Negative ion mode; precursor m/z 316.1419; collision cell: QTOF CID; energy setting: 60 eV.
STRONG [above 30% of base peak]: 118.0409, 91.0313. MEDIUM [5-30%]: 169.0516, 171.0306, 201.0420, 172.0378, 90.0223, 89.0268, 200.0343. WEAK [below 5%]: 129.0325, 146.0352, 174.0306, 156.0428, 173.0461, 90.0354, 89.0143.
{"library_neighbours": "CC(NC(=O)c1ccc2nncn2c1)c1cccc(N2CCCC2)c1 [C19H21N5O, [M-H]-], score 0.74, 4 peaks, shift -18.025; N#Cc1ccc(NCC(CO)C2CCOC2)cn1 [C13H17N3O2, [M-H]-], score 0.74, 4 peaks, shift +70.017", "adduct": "[M-H]-", "neutral_mass": "317.1488", "formula": "C15H19N5O3", "precursor_ion": "C15H18N5O3-", "fragments": "171.0306 C8H3N4O-, 169.0516 C9H5N4-, 118.0409 C6H4N3-", "groups": "amide, pyridine, morpholine", "smiles": "CCC(NC(=O)c1ccc2nncn2c1)C(=O)N1CCOCC1"}
